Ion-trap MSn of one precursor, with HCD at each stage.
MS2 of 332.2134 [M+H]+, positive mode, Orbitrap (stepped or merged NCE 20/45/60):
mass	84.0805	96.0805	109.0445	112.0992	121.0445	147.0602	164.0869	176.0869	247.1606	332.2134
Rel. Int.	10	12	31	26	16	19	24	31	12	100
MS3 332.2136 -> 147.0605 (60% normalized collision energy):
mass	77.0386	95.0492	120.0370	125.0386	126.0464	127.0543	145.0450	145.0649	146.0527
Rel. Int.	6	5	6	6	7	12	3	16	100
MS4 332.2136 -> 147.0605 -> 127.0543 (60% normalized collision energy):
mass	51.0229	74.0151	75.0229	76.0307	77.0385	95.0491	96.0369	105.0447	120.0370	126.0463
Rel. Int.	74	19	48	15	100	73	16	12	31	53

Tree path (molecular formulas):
C19H27FN3O+ -(C9H19N3O)-> C10H8F+ -(FH)-> C10H7+
- Neutral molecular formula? C19H26FN3O
- Give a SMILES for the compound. O=C(NC1CC1)C(c1ccc(F)cc1)N1CCC(N2CCCC2)C1
